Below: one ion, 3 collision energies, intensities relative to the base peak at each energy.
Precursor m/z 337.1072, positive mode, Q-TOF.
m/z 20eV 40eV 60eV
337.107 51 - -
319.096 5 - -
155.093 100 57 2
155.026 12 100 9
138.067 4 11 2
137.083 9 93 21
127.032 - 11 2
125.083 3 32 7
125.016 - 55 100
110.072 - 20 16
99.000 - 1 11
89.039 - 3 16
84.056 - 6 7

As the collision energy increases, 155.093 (C6H11N4O+) gives way to 125.016 (C7H6Cl+) as the dominant ion.
Adduct: [M+H]+
Fragments: 155.093 C6H11N4O+; 155.026 C8H8ClO+; 138.067 C6H8N3O+; 137.083 C6H9N4+; 127.032 C7H8Cl+; 125.083 C5H9N4+; 125.016 C7H6Cl+; 110.072 C5H8N3+
Formula: C15H17ClN4O3
Smiles: COc1ccc(Cl)cc1CC(=O)NC1CCOC1c1ncn[nH]1
Name: 2-(5-chloro-2-methoxyphenyl)-N-[(2R,3S)-2-(1H-1,2,4-triazol-5-yl)oxolan-3-yl]acetamide
